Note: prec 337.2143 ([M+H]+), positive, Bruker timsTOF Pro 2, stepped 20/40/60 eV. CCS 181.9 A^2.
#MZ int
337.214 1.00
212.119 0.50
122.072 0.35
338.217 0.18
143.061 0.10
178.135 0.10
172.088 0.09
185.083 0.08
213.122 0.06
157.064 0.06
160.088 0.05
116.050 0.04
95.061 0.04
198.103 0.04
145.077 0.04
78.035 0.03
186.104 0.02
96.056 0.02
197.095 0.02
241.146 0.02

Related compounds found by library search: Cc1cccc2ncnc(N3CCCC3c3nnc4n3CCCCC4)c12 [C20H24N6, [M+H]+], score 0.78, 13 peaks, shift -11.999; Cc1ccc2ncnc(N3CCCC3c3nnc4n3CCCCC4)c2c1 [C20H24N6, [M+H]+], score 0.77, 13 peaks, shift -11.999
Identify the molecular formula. C19H24N6
Interpreted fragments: 212.119 C13H14N3+, 178.135 C10H16N3+, 172.088 C10H10N3+, 143.061 C9H7N2+, 122.072 C6H8N3+
Predicted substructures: benzene ring, pyrrolidine, pyrimidine
Annotated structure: n1(CC(C)C)cnnc1C1CCCN1c1ncnc2c(C)cccc12
Any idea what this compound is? 8-methyl-4-{2-[4-(2-methylpropyl)-4H-1,2,4-triazol-3-yl]pyrrolidin-1-yl}quinazoline
